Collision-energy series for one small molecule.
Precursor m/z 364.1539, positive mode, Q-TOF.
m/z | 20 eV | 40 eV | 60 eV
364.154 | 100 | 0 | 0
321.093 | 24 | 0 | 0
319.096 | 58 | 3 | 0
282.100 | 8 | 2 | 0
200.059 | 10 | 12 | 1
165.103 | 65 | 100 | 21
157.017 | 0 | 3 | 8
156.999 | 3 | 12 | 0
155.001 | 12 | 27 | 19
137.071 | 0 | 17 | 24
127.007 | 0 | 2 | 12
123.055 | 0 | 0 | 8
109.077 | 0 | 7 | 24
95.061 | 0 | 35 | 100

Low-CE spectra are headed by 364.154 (C17H23ClN5O2+); high-CE spectra are headed by 95.061 (C5H7N2+).
Adduct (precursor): [M+H]+. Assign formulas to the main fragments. 319.096 C15H16ClN4O2+, 200.059 C8H11ClN3O+, 165.103 C9H13N2O+, 155.001 C6H4ClN2O+, 137.071 C7H9N2O+, 127.007 C5H4ClN2+, 109.077 C6H9N2+, 95.061 C5H7N2+. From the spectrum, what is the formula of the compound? C17H22ClN5O2. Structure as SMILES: CN(C)C(=O)c1cnc(NC2CCCOC2c2cnn(C)c2)c(Cl)c1.
